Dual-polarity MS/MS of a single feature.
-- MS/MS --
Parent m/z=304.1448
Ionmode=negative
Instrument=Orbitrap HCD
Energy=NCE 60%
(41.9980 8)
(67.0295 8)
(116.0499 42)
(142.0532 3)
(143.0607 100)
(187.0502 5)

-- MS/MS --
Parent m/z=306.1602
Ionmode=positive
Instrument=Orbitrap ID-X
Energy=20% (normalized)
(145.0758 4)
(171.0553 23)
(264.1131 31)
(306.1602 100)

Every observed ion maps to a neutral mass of 305.1521 from 304.1448 as [M-H]-; 305.1529 from 306.1602 as [M+H]+.
1. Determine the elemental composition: C19H19N3O
2. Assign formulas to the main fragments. from the [M-H]- precursor, 143.0607 C9H7N2-, 142.0532 C9H6N2-, 116.0499 C8H6N-, 67.0295 C3H3N2-, 41.9980 CNO-
3. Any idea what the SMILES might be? CC(C)c1cccc(NC(=O)c2ccc(-n3cccn3)cc2)c1
